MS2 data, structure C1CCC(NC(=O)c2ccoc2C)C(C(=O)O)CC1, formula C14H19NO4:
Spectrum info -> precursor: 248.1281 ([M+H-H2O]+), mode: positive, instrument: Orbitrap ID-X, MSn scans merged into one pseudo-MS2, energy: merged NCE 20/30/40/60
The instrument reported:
# > 30 %
55.054 / 67.054 / 95.085 / 123.080
# 5–30 %
43.018 / 93.070 / 109.028 / 248.128
# ≤ 5 %
41.039 / 53.039 / 65.038 / 79.054 / 91.054 / 95.049 / 126.055
